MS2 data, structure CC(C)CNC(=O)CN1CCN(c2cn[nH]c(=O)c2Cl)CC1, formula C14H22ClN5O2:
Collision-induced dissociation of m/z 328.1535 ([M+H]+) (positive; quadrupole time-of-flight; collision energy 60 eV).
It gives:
| m/z | rel. int. | ion |
|---|---|---|
| 70.065 | 361 | C4H8N+ |
| 82.065 | 138 | C5H8N+ |
| 97.076 | 165 | C5H9N2+ |
| 98.084 | 228 | C5H10N2+ |
| 128.985 | 291 | C4H2ClN2O+ |
| 154.006 | 123 |  |
| 155.997 | 999 | C5H3ClN3O+ |
| 163.062 | 124 |  |
| 177.078 | 345 | C8H9N4O+ |
| 184.027 | 450 | C7H7ClN3O+ |
| 191.093 | 179 | C9H11N4O+ |
| 192.101 | 566 |  |
| 212.046 | 329 |  |
CCS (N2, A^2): 186.3
